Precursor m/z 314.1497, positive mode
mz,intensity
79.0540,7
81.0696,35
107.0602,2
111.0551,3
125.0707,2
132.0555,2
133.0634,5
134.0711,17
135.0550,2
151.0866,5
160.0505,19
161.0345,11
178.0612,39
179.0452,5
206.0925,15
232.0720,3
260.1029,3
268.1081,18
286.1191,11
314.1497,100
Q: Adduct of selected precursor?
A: [M+H]+
Q: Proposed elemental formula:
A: C17H19N3O3
Q: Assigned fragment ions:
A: 286.1191 C15H16N3O3+, 268.1081 C15H14N3O2+, 206.0925 C10H12N3O2+, 178.0612 C8H8N3O2+, 161.0345 C8H5N2O2+, 160.0505 C8H6N3O+, 134.0711 C7H8N3+, 81.0696 C6H9+
Q: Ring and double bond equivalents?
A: 10
Q: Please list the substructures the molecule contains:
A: ester; amide; pyridine; pyrazole
Q: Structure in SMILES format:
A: CCOC(=O)c1cnn2ccc(NC(=O)C3CC=CCC3)cc12
Q: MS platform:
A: Orbitrap ID-X
Q: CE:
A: stepped or merged NCE 20/45/60
